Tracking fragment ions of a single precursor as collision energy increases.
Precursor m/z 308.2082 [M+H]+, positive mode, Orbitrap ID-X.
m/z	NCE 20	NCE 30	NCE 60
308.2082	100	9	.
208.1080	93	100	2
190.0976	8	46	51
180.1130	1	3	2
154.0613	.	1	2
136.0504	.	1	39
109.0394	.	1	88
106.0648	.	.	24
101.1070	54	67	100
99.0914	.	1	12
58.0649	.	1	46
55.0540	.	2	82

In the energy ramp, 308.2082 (C15H26N5O2+) starts as the base peak and 101.1070 (C5H13N2+) ends as it.
Q: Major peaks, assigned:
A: 208.1080 C10H14N3O2+; 190.0976 C10H12N3O+; 136.0504 C6H6N3O+; 109.0394 C5H5N2O+; 106.0648 C7H8N+; 101.1070 C5H13N2+; 99.0914 C5H11N2+; 58.0649 C3H8N+
Q: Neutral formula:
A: C15H25N5O2
Q: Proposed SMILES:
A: COc1nccc(C(=O)NCC(C)(C)N2CCN(C)CC2)n1
